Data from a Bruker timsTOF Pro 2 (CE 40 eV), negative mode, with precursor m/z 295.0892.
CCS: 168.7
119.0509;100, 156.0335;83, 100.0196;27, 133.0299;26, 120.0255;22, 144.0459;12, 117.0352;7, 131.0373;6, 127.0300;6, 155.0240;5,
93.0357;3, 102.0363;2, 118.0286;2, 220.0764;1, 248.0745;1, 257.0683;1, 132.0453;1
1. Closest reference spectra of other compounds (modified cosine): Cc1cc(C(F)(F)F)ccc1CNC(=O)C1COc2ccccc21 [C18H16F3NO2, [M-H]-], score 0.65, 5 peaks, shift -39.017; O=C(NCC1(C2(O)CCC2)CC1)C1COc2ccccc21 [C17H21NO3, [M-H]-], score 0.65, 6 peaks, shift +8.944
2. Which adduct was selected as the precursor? [M-H]-
3. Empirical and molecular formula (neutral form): C17H13FN2O2
4. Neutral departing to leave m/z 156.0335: C8H8FO
5. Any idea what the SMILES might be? N#Cc1ccc(CNC(=O)C2COc3ccccc32)c(F)c1
6. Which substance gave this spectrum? N-[(4-cyano-2-fluorophenyl)methyl]-2,3-dihydro-1-benzofuran-3-carboxamide
